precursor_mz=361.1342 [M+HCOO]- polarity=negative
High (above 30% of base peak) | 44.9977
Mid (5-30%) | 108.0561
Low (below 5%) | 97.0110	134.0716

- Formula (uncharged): C16H20N4OS
- Calculated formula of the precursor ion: C17H21N4O3S-
- Output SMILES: Cc1csc(C(=O)N2CCC(Nc3cc(C)ncn3)CC2)c1
- What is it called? 6-methyl-N-[1-(4-methylthiophene-2-carbonyl)piperidin-4-yl]pyrimidin-4-amine
- MS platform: Orbitrap ID-X
- CE: NCE 60%
